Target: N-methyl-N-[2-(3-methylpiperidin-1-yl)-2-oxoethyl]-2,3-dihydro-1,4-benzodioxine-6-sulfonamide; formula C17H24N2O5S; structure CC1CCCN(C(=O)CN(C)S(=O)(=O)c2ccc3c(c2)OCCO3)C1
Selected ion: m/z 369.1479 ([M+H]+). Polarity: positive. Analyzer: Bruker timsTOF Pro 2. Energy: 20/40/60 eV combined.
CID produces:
107.013 ... 49
135.045 ... 100
151.040 ... 16
163.051 ... 6
199.007 ... 68
233.096 ... 4
242.049 ... 33
369.149 ... 76
